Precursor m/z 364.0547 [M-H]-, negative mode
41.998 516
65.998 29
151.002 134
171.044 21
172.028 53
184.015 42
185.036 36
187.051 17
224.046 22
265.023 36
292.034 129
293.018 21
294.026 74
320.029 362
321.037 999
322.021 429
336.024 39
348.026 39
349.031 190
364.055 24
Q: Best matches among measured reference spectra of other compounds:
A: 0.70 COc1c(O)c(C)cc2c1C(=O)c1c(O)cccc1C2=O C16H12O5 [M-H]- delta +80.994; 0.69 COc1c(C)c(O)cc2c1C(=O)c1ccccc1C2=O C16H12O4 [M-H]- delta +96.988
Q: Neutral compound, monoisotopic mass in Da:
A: 365.0634
Q: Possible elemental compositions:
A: C11H19ClF3N3OS2 (+2.6 ppm), C10H16Cl2F3N5O2 (-3.7 ppm), C19H12FN3O2S (-4.0 ppm), C9H15F4N5O2S2 (+4.5 ppm); 71 CHNOPSFCl formulas within 5 ppm
Q: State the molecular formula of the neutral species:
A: C19H12FN3O2S
Q: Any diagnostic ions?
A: 41.998 = cyanate
Q: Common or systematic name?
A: Afizagabar
Q: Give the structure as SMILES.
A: CC1=NN=C(c2cc3c(F)cccc3s2)c2cc3oc(=O)[nH]c3cc2C1
Q: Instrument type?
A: Orbitrap ID-X
Q: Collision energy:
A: 60% (normalized)
